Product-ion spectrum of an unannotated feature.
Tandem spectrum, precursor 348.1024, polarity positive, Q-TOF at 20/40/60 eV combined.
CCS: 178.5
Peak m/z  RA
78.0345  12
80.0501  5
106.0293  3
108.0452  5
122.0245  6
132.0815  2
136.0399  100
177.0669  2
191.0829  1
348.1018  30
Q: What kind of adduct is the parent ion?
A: [M+H]+
Q: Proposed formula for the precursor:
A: C16H18N3O4S+
Q: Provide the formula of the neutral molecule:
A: C16H17N3O4S
Q: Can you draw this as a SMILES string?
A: COc1ncccc1C(=O)N1CC(S(=O)(=O)Nc2ccccc2)C1
